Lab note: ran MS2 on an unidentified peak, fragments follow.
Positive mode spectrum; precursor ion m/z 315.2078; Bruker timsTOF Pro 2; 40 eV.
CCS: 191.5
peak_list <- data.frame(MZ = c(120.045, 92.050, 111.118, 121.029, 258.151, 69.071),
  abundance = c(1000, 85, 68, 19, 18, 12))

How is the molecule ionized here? [M+H]+. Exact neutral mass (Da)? 314.1994. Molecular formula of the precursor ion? C19H27N2O2+. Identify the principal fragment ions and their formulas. 120.045 C7H6NO+, 111.118 C8H15+, 92.050 C6H6N+. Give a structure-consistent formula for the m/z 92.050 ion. C6H6N+. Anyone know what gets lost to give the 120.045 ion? C12H21NO. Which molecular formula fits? C19H26N2O2. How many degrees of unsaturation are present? 8. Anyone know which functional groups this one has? amide; benzene ring. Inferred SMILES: CC1(C)CCC(C(=O)Nc2ccc(C(=O)NC3CC3)cc2)CC1. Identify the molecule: N-cyclopropyl-4-(4,4-dimethylcyclohexaneamido)benzamide.
